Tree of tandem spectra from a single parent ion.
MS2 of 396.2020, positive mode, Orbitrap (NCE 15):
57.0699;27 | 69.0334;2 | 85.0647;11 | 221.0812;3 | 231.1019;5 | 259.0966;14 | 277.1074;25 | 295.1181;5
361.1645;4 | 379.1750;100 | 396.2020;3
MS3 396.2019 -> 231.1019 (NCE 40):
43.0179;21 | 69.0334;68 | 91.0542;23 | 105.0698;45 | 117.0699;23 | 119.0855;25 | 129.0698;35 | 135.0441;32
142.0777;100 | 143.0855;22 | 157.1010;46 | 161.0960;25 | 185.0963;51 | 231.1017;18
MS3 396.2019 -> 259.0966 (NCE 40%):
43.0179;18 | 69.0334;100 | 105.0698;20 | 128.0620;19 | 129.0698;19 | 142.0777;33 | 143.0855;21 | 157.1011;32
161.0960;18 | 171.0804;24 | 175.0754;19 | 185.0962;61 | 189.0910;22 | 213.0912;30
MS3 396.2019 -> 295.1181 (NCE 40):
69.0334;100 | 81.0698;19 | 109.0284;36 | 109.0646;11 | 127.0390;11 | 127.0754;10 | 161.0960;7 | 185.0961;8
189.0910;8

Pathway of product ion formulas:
C20H30NO7+ -(C6H15NO4)-> C14H15O3+
C20H30NO7+ -(C5H15NO3)-> C15H15O4+
C20H30NO7+ -(C5H11NO)-> C15H19O6+
Question: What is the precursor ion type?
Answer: [M+NH4]+
Question: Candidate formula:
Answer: C20H26O7
Question: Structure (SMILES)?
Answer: C=C1C(=O)OC2C1CC(=O)C(C)C(O)(C(=O)C=CC)C2OC(=O)C(C)CC
Question: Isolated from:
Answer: Ratibida columnifera
